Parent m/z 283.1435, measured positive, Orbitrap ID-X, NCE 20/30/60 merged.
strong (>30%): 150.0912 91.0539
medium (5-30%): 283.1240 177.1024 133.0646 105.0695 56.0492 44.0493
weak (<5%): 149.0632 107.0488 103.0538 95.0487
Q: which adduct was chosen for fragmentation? [M+H]+
Neutral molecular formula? C17H18N2O2
Structure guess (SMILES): O=C(NCc1ccccc1)N1CCOc2ccccc2C1
